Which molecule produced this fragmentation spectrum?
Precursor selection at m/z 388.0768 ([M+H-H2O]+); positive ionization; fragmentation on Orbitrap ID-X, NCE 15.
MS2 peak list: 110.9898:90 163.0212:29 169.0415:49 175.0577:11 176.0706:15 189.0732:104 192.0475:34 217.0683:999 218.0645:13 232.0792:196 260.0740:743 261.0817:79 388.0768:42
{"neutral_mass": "405.0802", "precursor_ion": "C20H19ClNO3S+", "fragments": "261.0817 C14H15NO2S+; 260.0740 C14H14NO2S+; 232.0792 C13H14NOS+; 192.0475 C10H10NOS+; 169.0415 C9H10ClO+", "formula": "C20H20ClNO4S", "rdbe": "11", "groups": "amide, alcohol, benzene ring, furan, thiophene, aryl chloride", "smiles": "c1cc(Cl)ccc1OC(C)(C)C(=O)NCC(O)c1ccc(-c2ccsc2)o1"}
